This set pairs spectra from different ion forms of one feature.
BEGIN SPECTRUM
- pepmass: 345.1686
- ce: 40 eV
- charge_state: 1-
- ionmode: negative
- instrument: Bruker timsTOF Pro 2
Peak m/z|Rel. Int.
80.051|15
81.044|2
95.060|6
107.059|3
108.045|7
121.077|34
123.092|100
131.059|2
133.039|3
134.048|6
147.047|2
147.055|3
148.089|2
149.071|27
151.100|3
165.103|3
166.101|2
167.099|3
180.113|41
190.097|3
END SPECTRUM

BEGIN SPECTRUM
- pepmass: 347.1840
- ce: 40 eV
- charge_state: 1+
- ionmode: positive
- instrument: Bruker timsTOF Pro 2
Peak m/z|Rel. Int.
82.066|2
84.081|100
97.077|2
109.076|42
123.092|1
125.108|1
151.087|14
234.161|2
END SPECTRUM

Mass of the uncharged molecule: 346.1759 from 345.1686 as [M-H]-; 346.1767 from 347.1840 as [M+H]+.
Question: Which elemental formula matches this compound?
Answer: C16H22N6O3
Question: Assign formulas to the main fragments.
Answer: from the [M-H]- precursor, 180.113 C9H14N3O-, 149.071 C8H9N2O-, 123.092 C7H11N2-, 121.077 C7H9N2-, 80.051 C5H6N-
Question: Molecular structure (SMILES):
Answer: Cc1nn(C)cc1CCC(=O)N1CCCC(n2cc(C(=O)O)nn2)C1
Question: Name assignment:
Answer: 1-{1-[3-(1,3-dimethyl-1H-pyrazol-4-yl)propanoyl]piperidin-3-yl}-1H-1,2,3-triazole-4-carboxylic acid
